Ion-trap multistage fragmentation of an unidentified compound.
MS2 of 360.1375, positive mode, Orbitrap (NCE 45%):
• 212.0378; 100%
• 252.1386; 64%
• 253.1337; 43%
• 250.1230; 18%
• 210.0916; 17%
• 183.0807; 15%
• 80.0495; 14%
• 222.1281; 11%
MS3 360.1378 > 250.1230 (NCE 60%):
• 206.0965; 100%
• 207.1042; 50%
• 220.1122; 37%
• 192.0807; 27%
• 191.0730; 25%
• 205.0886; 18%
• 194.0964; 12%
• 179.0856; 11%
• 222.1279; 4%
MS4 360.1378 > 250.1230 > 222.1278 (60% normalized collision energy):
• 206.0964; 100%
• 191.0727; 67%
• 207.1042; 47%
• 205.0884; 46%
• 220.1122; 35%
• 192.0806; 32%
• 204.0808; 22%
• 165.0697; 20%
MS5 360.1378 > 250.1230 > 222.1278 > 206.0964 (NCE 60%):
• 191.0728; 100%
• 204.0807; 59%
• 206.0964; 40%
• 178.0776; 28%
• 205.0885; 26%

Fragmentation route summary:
C18H22N3O3S+ -(CH6N2O2S)-> C17H16NO+ -(CO)-> C16H16N+ -(CH4)-> C15H12N+
- Adduct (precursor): [M+H]+
- From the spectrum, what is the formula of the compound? C18H21N3O3S
- 2D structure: Cc1cc(S(N)(=O)=O)cc(C(=O)N2CCCC2c2ccncc2)c1C
